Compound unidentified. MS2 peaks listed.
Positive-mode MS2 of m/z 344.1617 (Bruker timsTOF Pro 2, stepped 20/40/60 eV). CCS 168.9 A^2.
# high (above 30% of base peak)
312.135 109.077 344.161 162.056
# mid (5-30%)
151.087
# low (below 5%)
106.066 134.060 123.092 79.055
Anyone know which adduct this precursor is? [M+H]+
So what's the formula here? C18H21N3O4
Proposed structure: COC(=O)c1cccc2c1OCCN2C(=O)CCc1cnn(C)c1C
